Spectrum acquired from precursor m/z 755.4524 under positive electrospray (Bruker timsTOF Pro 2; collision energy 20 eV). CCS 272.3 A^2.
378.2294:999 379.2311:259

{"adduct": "[2M+H]+", "formula": "C22H27N5O", "precursor_ion": "C44H55N10O2+"}
